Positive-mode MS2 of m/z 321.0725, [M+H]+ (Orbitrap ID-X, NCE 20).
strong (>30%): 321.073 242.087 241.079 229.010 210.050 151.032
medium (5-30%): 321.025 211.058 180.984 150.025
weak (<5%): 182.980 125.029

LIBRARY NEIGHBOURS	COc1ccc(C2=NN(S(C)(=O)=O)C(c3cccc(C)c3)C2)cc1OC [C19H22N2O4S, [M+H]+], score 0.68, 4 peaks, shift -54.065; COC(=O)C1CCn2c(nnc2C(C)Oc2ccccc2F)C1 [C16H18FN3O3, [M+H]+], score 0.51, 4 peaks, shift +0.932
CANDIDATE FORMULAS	C15H16N2O2S2 (-0.3 ppm), C13H10F2N6S (-1.1 ppm), C23H12S (-2.3 ppm), C10H17ClN6S2 (+2.4 ppm); 44 CHNOPSFCl formulas within 5 ppm
FORMULA	C15H16N2O2S2
FRAGMENTS	242.087 C14H14N2S+; 241.079 C14H13N2S+; 151.032 C7H7N2S+
GROUPS	sulfonamide; benzene ring; thiophene
SMILES	Cc1ccccc1C1CC(c2cccs2)=NN1S(C)(=O)=O
